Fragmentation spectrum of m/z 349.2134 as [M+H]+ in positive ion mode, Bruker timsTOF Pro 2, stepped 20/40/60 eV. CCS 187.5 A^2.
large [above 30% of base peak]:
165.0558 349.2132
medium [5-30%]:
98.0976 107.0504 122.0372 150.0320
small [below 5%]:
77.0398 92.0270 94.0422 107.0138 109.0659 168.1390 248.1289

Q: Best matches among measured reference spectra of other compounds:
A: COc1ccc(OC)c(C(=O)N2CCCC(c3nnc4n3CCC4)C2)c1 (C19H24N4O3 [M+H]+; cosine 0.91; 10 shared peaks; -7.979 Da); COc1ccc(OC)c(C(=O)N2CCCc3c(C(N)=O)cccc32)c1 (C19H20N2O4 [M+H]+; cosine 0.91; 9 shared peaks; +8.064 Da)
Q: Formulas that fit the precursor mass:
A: C17H33FN2S2 (-2.3 ppm), C19H28N2O4 (+3.5 ppm), C19H29ClN4 (-5.6 ppm), C14H29ClN6O2 (+5.9 ppm), C12H25FN8O3 (+7.9 ppm); 30 CHNOPSFCl formulas within 10 ppm
Q: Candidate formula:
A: C19H28N2O4
Q: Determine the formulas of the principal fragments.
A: 165.0558 C9H9O3+; 122.0372 C7H6O2+; 98.0976 C6H12N+
Q: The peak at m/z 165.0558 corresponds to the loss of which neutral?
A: C10H20N2O
Q: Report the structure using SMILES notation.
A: COc1ccc(OC)c(C(=O)NC2CCN(CC3CCOC3)CC2)c1
Q: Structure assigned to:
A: 2,5-dimethoxy-N-{1-[(oxolan-3-yl)methyl]piperidin-4-yl}benzamide
